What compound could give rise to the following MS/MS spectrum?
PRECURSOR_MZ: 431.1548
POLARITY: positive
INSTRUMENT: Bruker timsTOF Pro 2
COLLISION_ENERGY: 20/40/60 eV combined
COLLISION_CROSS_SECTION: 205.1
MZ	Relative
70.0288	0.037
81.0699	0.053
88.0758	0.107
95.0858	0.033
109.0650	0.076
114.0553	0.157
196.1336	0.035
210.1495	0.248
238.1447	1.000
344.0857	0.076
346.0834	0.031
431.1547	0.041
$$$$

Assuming [M+H]+, what neutral mass results? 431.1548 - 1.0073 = 430.1475 Da.
Mass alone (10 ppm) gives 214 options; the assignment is C20H25ClF2N2O4, error +1.0 ppm, RDBE 8.
Here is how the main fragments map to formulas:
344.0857 C16H17ClF2NO3+, loss of morpholine (C4H9NO)
196.1336 C11H18NO2+, loss of C9H8ClF2NO2
114.0553 C5H8NO2+, loss of C15H18ClF2NO2
109.0650 C7H9O+, loss of C13H17ClF2N2O3
95.0858 C7H11+, loss of C13H15ClF2N2O4
88.0758 C4H10NO+, loss of C16H16ClF2NO3
81.0699 C6H9+, loss of C14H17ClF2N2O4
70.0288 C3H4NO+, loss of C17H22ClF2NO3
Rough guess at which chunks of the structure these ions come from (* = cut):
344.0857 *C(=O)CC1(CC(=O)Nc2ccc(OC(F)F)c(Cl)c2)CCCC1
196.1336 *C1(CC(=O)N2CCOCC2)CCCC1
114.0553 *C(=O)N1CCOCC1
95.0858 *CC1(C*)CCCC1
Conclusion: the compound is O=C(CC1(CC(=O)N2CCOCC2)CCCC1)Nc1ccc(OC(F)F)c(Cl)c1, formula C20H25ClF2N2O4.
